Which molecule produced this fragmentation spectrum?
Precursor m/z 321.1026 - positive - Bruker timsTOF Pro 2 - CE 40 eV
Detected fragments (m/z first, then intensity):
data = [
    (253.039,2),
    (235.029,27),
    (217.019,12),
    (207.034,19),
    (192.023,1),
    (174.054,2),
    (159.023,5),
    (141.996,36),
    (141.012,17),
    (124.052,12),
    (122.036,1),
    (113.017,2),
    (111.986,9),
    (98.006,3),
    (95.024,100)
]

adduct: [M+H]+
neutral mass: 320.0943
precursor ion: C14H17N4O3S+
formula: C14H16N4O3S
rdbe: 9
groups: carboxylic acid; amide; pyrazole; thiazole
smiles: C(=O)(O)c1csc(CNC(=O)c2ccnn2C2CCCC2)n1
